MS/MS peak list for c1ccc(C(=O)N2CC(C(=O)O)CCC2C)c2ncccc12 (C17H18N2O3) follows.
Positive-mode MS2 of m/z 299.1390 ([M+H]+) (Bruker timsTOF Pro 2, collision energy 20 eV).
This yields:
156.045 100 C10H6NO+
299.139 67 C17H19N2O3+
174.056 20
Ion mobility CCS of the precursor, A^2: 166.2
